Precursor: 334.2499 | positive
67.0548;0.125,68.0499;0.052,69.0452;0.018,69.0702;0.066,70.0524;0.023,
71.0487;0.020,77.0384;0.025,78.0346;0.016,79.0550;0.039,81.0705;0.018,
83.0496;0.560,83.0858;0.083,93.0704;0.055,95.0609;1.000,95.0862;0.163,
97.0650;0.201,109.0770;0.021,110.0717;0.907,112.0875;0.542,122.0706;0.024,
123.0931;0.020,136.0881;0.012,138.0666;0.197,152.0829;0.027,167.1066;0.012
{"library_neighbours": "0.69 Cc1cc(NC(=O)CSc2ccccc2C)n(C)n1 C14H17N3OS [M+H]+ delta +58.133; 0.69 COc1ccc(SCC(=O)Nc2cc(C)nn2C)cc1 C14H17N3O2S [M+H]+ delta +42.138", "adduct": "[M+H]+", "candidate_formulas": "C19H31N3O2 (+3.0 ppm), C12H28FN9O (+7.6 ppm), C14H29F2N7 (-7.9 ppm); 10 CHNOPSFCl formulas within 10 ppm", "formula": "C19H31N3O2", "fragments": "110.0717 C5H8N3+, 95.0609 C5H7N2+, 83.0496 C5H7O+", "smiles": "Cc1nn(C2CCCCC2)c(C)c1NC(=O)C(C)C1CCOCC1", "instrument": "Bruker timsTOF Pro 2", "collision_energy": "60 eV", "ccs": "192.2"}
